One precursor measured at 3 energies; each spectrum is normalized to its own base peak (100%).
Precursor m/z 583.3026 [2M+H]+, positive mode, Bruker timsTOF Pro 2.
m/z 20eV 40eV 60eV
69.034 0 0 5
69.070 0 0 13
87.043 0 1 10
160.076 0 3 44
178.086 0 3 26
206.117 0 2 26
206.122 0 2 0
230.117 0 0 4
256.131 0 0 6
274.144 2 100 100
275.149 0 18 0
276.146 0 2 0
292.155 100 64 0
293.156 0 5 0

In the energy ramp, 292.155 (C16H22NO4+) starts as the base peak and 274.144 (C16H20NO3+) ends as it.
{"fragments": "292.155 C16H22NO4+; 274.144 C16H20NO3+; 206.117 C12H16NO2+; 178.086 C10H12NO2+; 160.076 C10H10NO+; 69.070 C5H9+", "formula": "C16H21NO4", "smiles": "O=C(O)CCCOc1ccc(NC(=O)C2CCCC2)cc1", "name": "4-(4-cyclopentaneamidophenoxy)butanoic acid"}
